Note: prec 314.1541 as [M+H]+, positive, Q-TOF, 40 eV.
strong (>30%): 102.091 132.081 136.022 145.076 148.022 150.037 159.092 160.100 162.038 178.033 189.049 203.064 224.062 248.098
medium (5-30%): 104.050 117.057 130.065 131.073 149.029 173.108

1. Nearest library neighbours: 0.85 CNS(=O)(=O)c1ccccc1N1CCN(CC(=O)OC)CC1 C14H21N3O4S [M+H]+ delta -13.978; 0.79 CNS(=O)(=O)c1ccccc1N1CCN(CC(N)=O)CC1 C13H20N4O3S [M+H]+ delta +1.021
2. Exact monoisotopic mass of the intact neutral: 313.1460
3. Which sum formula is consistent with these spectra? C14H23N3O3S
4. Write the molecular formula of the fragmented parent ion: C14H24N3O3S+
5. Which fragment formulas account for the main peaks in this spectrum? 224.062 C10H12N2O2S+, 203.064 C11H11N2S+, 162.038 C9H8NS+, 160.100 C10H12N2+, 159.092 C10H11N2+, 150.037 C8H8NS+, 136.022 C7H6NS+, 132.081 C9H10N+
6. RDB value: 5
7. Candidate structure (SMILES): CNS(=O)(=O)c1ccccc1N1CCN(CCOC)CC1
